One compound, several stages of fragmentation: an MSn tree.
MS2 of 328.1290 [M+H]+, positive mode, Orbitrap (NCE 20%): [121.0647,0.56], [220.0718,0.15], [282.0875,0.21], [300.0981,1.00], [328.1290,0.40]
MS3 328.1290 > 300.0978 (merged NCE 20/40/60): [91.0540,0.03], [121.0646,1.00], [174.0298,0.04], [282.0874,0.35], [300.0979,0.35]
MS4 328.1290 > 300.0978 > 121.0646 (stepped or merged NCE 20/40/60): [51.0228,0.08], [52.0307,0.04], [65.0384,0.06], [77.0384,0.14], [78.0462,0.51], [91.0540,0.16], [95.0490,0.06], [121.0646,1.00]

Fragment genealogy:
C17H18N3O4+ -(C2H4)-> C15H14N3O4+ -(C7H5N3O3)-> C8H9O+
Question: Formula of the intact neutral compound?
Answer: C17H17N3O4
Question: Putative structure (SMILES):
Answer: CCOC(=O)c1c[nH]c2c(cnn2Cc2ccc(OC)cc2)c1=O
